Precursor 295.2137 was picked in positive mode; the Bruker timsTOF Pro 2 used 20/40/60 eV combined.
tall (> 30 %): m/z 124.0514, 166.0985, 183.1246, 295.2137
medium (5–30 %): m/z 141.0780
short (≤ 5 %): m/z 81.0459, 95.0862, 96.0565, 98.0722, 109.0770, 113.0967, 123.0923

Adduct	[M+H]+
Neutral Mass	294.2056
Precursor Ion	C15H27N4O2+
Formula	C15H26N4O2
Name	1-(4-ethyloxan-4-yl)-3-[1-methyl-3-(propan-2-yl)-1H-pyrazol-4-yl]urea
Smiles	CCC1(NC(=O)Nc2cn(C)nc2C(C)C)CCOCC1
